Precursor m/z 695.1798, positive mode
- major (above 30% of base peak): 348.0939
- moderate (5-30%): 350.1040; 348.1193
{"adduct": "[2M+H]+", "formula": "C17H18ClN3OS", "fragments": "348.0939 C17H19ClN3OS+", "instrument": "Bruker timsTOF Pro 2", "collision_energy": "20 eV", "ccs": "266.2"}
